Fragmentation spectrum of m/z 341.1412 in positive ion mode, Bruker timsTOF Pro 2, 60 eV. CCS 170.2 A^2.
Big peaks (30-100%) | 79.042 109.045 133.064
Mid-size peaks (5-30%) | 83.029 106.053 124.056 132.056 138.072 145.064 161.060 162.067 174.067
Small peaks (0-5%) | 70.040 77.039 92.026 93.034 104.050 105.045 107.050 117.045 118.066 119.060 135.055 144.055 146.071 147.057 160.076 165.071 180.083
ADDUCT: [M+H]+
PRECURSOR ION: C18H18FN4O2+
DIAGNOSTIC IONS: 109.045 = fluorobenzyl; 77.039 = phenyl
FORMULA: C18H17FN4O2
RDBE: 12
SMILES: CN(Cc1ccccc1F)C(=O)COc1cccc(-n2cncn2)c1
